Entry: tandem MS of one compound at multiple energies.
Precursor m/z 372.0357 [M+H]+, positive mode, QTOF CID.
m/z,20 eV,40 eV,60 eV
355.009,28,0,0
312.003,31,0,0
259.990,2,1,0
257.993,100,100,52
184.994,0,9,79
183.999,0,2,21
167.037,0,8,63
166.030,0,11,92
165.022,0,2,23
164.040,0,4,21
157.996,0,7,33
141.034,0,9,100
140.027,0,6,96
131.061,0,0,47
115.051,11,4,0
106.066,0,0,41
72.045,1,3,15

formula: C13H14ClN5O2S2
smiles: Cc1ccc(Nc2nnc(SCCC(=O)NC(N)=O)s2)cc1Cl
